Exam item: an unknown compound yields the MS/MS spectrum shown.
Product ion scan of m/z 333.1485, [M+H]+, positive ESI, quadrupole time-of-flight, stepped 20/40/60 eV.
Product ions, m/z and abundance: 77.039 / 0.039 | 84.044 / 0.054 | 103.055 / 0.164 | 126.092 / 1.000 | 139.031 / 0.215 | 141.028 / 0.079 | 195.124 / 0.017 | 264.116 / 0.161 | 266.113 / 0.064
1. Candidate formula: C17H21ClN4O
2. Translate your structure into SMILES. n1(CCCC(=O)N(C2CC2)C(C)c2ccc(Cl)cc2)cncn1
3. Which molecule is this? N-[1-(4-chlorophenyl)ethyl]-N-cyclopropyl-4-(1H-1,2,4-triazol-1-yl)butanamide
